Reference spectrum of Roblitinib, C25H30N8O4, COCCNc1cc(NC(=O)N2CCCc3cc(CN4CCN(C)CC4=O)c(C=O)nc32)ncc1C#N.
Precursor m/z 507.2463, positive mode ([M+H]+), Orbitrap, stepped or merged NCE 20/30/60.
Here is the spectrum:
# low abundance (0-5%)
99.0916	161.0460	507.2476
# less abundant (5-30%)
165.1024	147.0918	219.0882	187.0617
# abundant (30-100%)
175.0868	289.1670
